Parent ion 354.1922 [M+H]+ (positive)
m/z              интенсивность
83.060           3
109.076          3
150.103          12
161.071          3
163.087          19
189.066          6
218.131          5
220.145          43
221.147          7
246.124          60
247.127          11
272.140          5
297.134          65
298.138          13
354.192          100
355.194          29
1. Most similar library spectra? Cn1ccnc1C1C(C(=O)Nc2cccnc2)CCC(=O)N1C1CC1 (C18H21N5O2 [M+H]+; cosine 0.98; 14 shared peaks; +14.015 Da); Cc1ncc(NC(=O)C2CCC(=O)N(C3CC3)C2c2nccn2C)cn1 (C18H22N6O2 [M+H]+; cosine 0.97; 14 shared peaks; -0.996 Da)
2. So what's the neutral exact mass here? 353.1852
3. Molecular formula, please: C19H23N5O2
4. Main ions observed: 297.134 C16H17N4O2+; 246.124 C13H16N3O2+; 220.145 C12H18N3O+; 163.087 C9H11N2O+; 150.103 C8H12N3+
5. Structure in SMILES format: n1(C)ccnc1C1C(C(=O)Nc2cccnc2C)CCC(=O)N1C1CC1
6. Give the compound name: (2S,3S)-1-cyclopropyl-2-(1-methyl-1H-imidazol-2-yl)-N-(2-methylpyridin-3-yl)-6-oxopiperidine-3-carboxamide
7. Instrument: Bruker timsTOF Pro 2
8. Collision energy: 20 eV
9. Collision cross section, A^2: 187.1
